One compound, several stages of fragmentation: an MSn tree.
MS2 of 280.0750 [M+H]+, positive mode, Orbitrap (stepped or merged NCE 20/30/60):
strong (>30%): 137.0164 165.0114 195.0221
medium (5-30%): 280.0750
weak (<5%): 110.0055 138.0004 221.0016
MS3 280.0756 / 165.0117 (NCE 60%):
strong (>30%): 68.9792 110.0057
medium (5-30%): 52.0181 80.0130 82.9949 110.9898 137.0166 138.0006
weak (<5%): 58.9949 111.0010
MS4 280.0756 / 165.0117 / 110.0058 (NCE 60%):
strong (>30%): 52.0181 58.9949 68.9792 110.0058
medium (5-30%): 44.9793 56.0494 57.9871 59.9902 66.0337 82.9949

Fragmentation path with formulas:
C12H14N3O3S+, minus C5H9NO2 gives C7H5N2OS+, minus C2HNO gives C5H4NS+
Formula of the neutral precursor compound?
C12H13N3O3S
In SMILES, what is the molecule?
CC(C)NC(=O)Nc1nc2cc3c(cc2s1)OCO3
